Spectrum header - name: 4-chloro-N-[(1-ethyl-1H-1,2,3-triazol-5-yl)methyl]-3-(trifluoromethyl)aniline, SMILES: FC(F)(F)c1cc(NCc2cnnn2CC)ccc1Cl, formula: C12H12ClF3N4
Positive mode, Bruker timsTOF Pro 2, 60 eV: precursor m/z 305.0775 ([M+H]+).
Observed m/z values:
| m/z | rel. int. |
|---|---|
| 70.0410 | 999 |
| 98.0722 | 187 |
| 110.0725 | 177 |
| 138.0115 | 99 |
| 139.0179 | 120 |
| 145.0267 | 409 |
| 160.9978 | 325 |
| 172.0380 | 294 |
| 173.0456 | 102 |
| 178.9881 | 429 |
| 179.9961 | 186 |
| 208.0145 | 717 |
